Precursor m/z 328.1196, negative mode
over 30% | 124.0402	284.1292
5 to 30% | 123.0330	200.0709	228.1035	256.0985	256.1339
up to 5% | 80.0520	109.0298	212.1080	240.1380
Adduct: [M-H]-
Candidate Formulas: C14H15F4N5 (+1.6 ppm), C18H19NO5 (+1.7 ppm), C12H20N5O4P (+4.8 ppm), C9H18F3N7OS (+7.0 ppm), C13H17F2N5O3 (-9.3 ppm); 48 CHNOPSFCl formulas within 10 ppm
Formula: C18H19NO5
Precursor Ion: C18H18NO5-
Fragments: 284.1292 C17H18NO3-; 256.0985 C15H14NO3-; 228.1035 C14H14NO2-; 124.0402 C6H6NO2-; 123.0330 C6H5NO2-
Groups: carboxylic acid; amide; benzene ring; furan
Smiles: Cc1cc(C(=O)NC2CCOc3c2ccc(C)c3C)oc1C(=O)O
Name: 5-{[(4S)-7,8-dimethyl-3,4-dihydro-2H-1-benzopyran-4-yl]carbamoyl}-3-methylfuran-2-carboxylic acid
Instrument: Bruker timsTOF Pro 2
Collision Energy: 20 eV
Ccs: 192.7
